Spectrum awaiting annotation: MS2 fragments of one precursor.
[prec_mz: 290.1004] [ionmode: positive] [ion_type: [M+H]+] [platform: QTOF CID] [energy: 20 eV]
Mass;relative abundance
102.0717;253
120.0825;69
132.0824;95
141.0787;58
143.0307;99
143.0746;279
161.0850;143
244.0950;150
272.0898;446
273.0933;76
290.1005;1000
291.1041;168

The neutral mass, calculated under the [M+H]+ assumption, is 290.1004 - 1.0073 = 289.0931 Da.
formula_candidates=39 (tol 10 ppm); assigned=C13H14F3NO3; error=+1.9 ppm; rdbe=6
Identify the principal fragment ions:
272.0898 C13H13F3NO2+, loss of water (H2O)
244.0950 C12H13F3NO+, loss of CH2O2
161.0850 C7H12FNO2+, loss of C6H3F2O
143.0746 C7H10FNO+, loss of C6H5F2O2
102.0717 C5H9FN+, loss of C8H6F2O3
The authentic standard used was 2-(2,4-difluorophenoxy)-1-[(2S,4S)-4-fluoro-2-(hydroxymethyl)pyrrolidin-1-yl]ethan-1-one, C13H14F3NO3, SMILES O=C(COc1ccc(F)cc1F)N1CC(F)CC1CO.
